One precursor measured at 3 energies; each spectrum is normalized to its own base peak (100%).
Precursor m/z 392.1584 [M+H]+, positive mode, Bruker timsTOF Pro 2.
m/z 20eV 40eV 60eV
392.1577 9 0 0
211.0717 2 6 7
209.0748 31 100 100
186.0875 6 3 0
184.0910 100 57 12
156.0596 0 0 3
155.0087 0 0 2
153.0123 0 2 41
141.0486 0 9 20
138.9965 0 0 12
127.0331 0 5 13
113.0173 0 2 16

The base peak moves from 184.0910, C8H14N3S+, at the lowest energy to 209.0748, C10H13N2OS+, at the highest.
formula	C18H25N5OS2
smiles	CCC1CCc2nc(NC(=O)N3CCCN(c4nccs4)CC3)sc2C1
